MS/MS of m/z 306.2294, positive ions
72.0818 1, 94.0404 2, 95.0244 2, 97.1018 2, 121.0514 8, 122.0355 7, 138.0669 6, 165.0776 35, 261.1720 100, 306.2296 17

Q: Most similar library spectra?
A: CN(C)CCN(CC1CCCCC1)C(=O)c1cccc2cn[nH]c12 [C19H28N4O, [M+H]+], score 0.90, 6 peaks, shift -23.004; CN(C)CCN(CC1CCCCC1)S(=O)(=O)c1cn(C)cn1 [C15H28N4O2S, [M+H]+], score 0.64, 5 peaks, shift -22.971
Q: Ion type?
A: [M+H]+
Q: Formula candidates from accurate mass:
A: C16H27N5O (+1.8 ppm), C13H28FN5O2 (-1.9 ppm), C14H32N3O2P (-3.6 ppm); 7 CHNOPSFCl formulas within 10 ppm
Q: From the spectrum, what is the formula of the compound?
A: C16H27N5O
Q: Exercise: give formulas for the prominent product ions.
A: 261.1720 C14H21N4O+; 165.0776 C7H9N4O+; 122.0355 C5H4N3O+; 121.0514 C5H5N4+
Q: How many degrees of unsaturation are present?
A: 6
Q: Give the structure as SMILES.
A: CN(C)CCN(CC1CCCCC1)C(=O)c1cncnc1N
Q: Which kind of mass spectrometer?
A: Bruker timsTOF Pro 2
Q: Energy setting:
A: 20/40/60 eV combined
Q: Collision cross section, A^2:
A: 177.7
